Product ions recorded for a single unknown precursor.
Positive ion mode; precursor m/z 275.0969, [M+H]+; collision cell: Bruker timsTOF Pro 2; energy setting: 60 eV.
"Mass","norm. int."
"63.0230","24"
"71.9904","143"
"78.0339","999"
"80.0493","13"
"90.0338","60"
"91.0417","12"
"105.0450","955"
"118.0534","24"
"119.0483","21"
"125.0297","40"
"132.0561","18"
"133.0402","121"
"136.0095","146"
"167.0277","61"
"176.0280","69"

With [M+H]+ as the ion type, we get M = 275.0969 - 1.0073 = 274.0896.
The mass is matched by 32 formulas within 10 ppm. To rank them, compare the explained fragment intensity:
C13H14N4OS +2.9 ppm, 99%
C10H15FN4O2S -1.3 ppm, 97%
C11H19N2O2PS -3.1 ppm, 95%
Note: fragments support C13H14N4OS best. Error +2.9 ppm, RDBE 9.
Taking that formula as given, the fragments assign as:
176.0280 C8H6N3S+, loss of C5H9NO
167.0277 C7H7N2OS+, loss of C6H8N2
136.0095 C6H4N2S+, loss of C7H11N2O
78.0339 C5H4N+, loss of C8H11N3OS
Matched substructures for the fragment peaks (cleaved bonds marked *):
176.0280 *c1csc(Nc2ccccn2)n1
78.0339 *c1ccccn1
Annotation: O=C(c1csc(Nc2ccccn2)n1)N1CCCC1, C13H14N4OS
